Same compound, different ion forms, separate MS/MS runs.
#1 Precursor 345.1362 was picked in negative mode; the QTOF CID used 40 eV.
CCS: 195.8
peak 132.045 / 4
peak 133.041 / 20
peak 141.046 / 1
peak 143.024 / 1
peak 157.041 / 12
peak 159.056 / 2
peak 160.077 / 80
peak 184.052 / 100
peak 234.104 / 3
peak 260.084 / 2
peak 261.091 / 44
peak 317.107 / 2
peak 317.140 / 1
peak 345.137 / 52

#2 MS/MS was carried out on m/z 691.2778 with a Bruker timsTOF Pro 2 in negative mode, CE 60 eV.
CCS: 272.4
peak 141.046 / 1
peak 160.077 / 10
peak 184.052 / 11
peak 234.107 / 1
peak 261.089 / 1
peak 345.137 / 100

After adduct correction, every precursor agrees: 346.1435 from 345.1362 as [M-H]-; 346.1425 from 691.2778 as [2M-H]-.
Question: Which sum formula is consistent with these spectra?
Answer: C20H18N4O2
Question: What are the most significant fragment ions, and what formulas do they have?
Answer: from the [2M-H]- precursor, 345.137 C20H17N4O2-, 184.052 C10H6N3O-, 160.077 C10H10NO-
Question: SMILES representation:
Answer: O=C(NC1CC1)c1ccc(C(=O)Nc2cccc(-n3ccnc3)c2)cc1
